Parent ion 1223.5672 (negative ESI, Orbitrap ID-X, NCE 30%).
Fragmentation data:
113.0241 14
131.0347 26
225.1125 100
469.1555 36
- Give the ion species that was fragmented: [M-H]-
- What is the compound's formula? C57H92O28
- Formula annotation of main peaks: 469.1555 C18H29O14-; 131.0347 C5H7O4-; 113.0241 C5H5O3-
- Class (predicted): Lipids and lipid-like molecules > Prenol lipids > Terpene glycosides
- Name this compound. Butyroside B
- Predicted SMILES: C1(O)CC2(C)C(C(O)CC3(C)C2CC=C2C4CC(C)(C)CCC4(C(=O)OC4OCC(O)C(O)C4OC4OC(C)C(OC5OCC(O)C(OC6OCC(O)(CO)C6O)C5O)C(O)C4O)C(O)CC23C)C(C)(CO)C1OC1OC(CO)C(O)C(O)C1O
